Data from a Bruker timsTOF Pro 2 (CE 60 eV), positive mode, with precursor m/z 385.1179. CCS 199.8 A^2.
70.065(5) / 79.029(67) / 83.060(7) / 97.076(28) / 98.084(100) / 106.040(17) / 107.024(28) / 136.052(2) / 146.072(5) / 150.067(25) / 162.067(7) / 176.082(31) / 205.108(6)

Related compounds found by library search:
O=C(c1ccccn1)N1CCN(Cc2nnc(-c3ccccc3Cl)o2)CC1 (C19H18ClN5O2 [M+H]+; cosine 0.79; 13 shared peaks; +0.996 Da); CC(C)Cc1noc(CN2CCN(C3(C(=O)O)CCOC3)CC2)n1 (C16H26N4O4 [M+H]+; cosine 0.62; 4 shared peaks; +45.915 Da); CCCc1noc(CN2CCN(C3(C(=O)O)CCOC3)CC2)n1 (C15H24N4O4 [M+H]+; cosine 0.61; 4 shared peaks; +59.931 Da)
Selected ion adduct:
[M+H]+
Assigned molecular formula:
C18H17ClN6O2
Main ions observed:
176.082 C9H10N3O+; 107.024 C5H3N2O+; 98.084 C5H10N2+; 97.076 C5H9N2+; 79.029 C4H3N2+
SMILES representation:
O=C(c1cnccn1)N1CCN(Cc2nc(-c3ccc(Cl)cc3)no2)CC1
